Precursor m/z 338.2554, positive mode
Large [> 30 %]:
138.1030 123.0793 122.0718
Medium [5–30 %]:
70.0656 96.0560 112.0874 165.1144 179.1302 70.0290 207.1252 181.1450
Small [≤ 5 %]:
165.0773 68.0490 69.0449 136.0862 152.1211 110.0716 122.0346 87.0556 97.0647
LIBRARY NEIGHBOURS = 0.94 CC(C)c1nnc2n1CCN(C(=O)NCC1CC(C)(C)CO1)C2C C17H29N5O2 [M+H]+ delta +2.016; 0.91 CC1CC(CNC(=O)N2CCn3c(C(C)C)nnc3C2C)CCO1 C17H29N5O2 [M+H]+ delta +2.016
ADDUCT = [M+H]+
NEUTRAL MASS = 337.2478
FORMULA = C17H31N5O2
PRECURSOR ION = C17H32N5O2+
FRAGMENTS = 138.1030 C7H12N3+; 122.0718 C6H8N3+; 70.0656 C4H8N+
SMILES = CCC(CC)(CNC(=O)N1CCn2c(C(C)C)nnc2C1C)OC
INSTRUMENT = Bruker timsTOF Pro 2
COLLISION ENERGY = 60 eV
CCS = 185.6
